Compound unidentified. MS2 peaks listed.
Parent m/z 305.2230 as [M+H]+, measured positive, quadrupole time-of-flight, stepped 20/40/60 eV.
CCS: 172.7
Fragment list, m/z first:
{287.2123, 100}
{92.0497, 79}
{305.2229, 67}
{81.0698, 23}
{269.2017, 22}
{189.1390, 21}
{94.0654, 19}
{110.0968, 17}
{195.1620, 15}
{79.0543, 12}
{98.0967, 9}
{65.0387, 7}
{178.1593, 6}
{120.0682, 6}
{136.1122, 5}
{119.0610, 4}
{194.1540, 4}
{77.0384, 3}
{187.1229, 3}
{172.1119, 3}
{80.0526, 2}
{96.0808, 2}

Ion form [M+H]+; neutral M computed as 305.2230 - 1.0073 = 304.2157.
Considering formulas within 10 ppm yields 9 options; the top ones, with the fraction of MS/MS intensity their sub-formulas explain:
C18H28N2O2 +2.1 ppm, 92%
C11H25FN8O +7.2 ppm, 42%
C13H26F2N6 -9.8 ppm, 36%
Highest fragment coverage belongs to C18H28N2O2, which deviates by +2.1 ppm and has RDBE 6.
Fragment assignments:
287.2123 C18H27N2O+, loss of water (H2O)
269.2017 C18H25N2+, loss of two waters (H4O2)
195.1620 C12H21NO+, loss of C6H8NO
189.1390 C12H17N2+, loss of C6H12O2
110.0968 C7H12N+, loss of C11H17NO2
94.0654 C6H8N+, loss of C12H21NO2
92.0497 C6H6N+, loss of C12H23NO2
81.0698 C6H9+, loss of C12H20N2O2
79.0543 C6H7+, loss of C12H22N2O2
Structural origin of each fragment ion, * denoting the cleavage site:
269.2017 *C1(CN(Cc2cccnc2)CC2(*)CCCC2)CCCC1
94.0654 *Cc1cccnc1
92.0497 *Cc1cccnc1
Pretty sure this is OC1(CN(Cc2cccnc2)CC2(O)CCCC2)CCCC1 - formula checks out as C18H28N2O2.
